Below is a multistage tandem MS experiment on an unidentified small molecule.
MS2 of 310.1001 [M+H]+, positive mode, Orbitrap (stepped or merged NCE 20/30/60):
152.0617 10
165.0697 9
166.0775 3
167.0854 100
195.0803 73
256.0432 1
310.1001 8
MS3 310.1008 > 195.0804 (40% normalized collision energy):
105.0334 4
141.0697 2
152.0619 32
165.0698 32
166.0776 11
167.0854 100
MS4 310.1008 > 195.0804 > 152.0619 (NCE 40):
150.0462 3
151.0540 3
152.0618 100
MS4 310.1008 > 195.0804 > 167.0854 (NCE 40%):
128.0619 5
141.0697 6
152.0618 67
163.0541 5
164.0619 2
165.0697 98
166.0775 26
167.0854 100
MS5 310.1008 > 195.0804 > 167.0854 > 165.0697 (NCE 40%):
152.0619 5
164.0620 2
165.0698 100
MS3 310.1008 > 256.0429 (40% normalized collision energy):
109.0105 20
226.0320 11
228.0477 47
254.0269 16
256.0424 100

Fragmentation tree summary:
C17H16N3OS+ -(C3H5N3S)-> C14H11O+ -(C2H3O)-> C12H8+
C17H16N3OS+ -(C3H5N3S)-> C14H11O+ -(CO)-> C13H11+ -(H2)-> C13H9+
1. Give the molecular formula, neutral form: C17H15N3OS
2. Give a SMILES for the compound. Cn1cnnc1SCc1ccc(C(=O)c2ccccc2)cc1
3. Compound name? (4-{[(4-methyl-4H-1,2,4-triazol-3-yl)sulfanyl]methyl}phenyl)(phenyl)methanone
